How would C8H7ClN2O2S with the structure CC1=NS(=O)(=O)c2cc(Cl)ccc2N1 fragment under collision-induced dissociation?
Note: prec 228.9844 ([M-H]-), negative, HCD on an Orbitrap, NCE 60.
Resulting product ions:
129.0453 | 100 (C8H5N2-); 125.0032 | 79 (C6H4ClN-); 140.9982 | 64; 165.0220 | 42 (C8H6ClN2-); 228.9835 | 16 (C8H6ClN2O2S-); 123.9952 | 12 (C6H3ClN-); 188.9648 | 10 (C6H4ClNO2S-); 193.0074 | 7 (C8H5N2O2S-); 61.9702 | 6 (NOS-)
